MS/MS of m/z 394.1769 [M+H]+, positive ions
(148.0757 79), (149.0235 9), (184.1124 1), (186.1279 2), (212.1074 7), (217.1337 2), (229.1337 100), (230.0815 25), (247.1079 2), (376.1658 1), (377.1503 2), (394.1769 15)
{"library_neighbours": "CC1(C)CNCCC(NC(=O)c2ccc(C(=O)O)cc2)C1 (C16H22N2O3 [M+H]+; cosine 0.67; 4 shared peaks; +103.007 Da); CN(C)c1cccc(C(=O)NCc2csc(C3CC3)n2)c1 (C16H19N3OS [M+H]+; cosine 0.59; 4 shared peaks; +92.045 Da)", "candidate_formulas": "C16H29Cl2N5O2 (-0.5 ppm), C11H28FN5O7S (+0.7 ppm), C22H23N3O4 (+2.0 ppm), C12H21F2N9O4 (+3.0 ppm), C12H21F6N7O (-4.0 ppm); 46 CHNOPSFCl formulas within 5 ppm", "formula": "C22H23N3O4", "class": "Organoheterocyclic compounds > Piperidines > N-acylpiperidines", "groups": "amide, lactam, aniline nitrogen, benzene ring, piperidine", "smiles": "Cc1ccc2c(c1)C(=O)NC1(CCN(C(=O)c3ccc4c(c3)OCO4)CC1)N2C", "instrument": "Orbitrap ID-X", "collision_energy": "20% (normalized)"}
